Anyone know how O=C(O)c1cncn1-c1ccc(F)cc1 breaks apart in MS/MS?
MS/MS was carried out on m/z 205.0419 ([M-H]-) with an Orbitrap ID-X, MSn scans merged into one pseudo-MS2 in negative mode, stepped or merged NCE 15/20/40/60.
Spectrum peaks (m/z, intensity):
# Strong (over 30%)
50.0034,110.0410,161.0518
# Medium (5 to 30%)
67.0300,90.0348,134.0410,141.0458
# Weak (up to 5%)
65.0143
